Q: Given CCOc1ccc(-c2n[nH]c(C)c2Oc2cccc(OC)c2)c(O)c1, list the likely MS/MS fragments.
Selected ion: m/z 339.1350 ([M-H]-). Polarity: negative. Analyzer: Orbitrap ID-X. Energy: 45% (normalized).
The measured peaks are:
<productMz>310.0950 240.0658 203.0453 187.0504 186.0426 159.0558 134.0241 123.0445</productMz>
<RelativeIntensity>100.0 8.3 77.1 19.7 7.9 10.2 42.4 9.7</RelativeIntensity>
